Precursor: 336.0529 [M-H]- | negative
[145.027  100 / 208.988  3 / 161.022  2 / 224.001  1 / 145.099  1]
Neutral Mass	337.0596
Formula	C13H14F3NO4S
Fragments	145.027 C7H4F3-
Smiles	CC1(C(=O)O)CCCN1S(=O)(=O)c1ccccc1C(F)(F)F
Instrument	Bruker timsTOF Pro 2
Collision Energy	40 eV
Ccs	164.4
